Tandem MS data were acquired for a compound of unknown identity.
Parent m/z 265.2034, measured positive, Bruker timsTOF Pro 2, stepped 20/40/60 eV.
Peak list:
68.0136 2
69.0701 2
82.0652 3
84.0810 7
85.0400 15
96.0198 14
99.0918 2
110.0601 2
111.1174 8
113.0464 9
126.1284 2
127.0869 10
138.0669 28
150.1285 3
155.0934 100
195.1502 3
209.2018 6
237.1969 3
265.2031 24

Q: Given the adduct [M+H]+, what is the neutral mass? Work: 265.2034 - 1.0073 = 264.1961 Da.
The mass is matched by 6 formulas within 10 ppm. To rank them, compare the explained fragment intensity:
C14H24N4O +4.2 ppm, 99%
C11H25FN4O2 -0.1 ppm, 10%
C12H29N2O2P -2.0 ppm, 10%
Best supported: C14H24N4O, mass error +4.2 ppm, RDBE 5.
Going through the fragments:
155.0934 C6H11N4O+, loss of C8H14
138.0669 C6H8N3O+, loss of C8H17N
113.0464 C3H5N4O+, loss of C11H20
111.1174 C8H15+, loss of C6H10N4O
96.0198 C3H2N3O+, loss of C11H23N
84.0810 C5H10N+, loss of C9H15N3O
Matched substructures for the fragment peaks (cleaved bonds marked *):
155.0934 *NC(=O)c1cn(C(C)C)nn1
138.0669 *C(=O)c1cn(C(C)C)nn1
113.0464 *NC(=O)c1cn(*)nn1
111.1174 *C1CCCC(C)(C)C1
Identification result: N-(3,3-dimethylcyclohexyl)-1-(propan-2-yl)-1H-1,2,3-triazole-4-carboxamide (C14H24N4O) with SMILES CC(C)n1cc(C(=O)NC2CCCC(C)(C)C2)nn1.
